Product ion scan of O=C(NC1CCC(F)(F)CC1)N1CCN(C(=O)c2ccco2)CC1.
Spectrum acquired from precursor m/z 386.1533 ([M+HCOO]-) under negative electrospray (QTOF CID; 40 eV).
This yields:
67.020(0.05), 111.057(0.26) = C5H7N2O-, 179.083(1.00) = C9H11N2O2-
Collision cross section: 192.0
